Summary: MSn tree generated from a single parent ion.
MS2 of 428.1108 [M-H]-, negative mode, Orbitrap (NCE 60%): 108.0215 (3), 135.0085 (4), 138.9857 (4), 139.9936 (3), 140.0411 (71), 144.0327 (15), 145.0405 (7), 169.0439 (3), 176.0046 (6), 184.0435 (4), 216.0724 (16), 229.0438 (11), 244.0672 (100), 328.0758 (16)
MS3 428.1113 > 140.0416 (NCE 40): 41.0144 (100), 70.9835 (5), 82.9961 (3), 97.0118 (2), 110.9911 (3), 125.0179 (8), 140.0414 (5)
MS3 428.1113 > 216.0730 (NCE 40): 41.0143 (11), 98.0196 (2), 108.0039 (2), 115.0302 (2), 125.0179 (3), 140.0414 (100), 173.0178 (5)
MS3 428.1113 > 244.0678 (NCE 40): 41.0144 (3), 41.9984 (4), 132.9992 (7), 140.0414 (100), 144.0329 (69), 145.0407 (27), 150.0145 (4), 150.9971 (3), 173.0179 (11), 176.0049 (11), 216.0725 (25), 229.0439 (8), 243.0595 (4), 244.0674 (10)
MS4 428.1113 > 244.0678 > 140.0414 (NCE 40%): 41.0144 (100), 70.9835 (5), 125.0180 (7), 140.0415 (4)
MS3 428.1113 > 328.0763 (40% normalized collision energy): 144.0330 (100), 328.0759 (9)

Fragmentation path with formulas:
C21H22N3O3S2- -(C15H14NO3S)-> C6H8N2S-
C21H22N3O3S2- -(C8H10NO2S)-> C13H12N2OS- -(C7H4O)-> C6H8N2S-
- Molecular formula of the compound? C21H23N3O3S2
- Enter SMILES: c1(C(=O)Nc2nc(C(C)C)cs2)ccc(S(=O)(=O)N(C)Cc2ccccc2)cc1
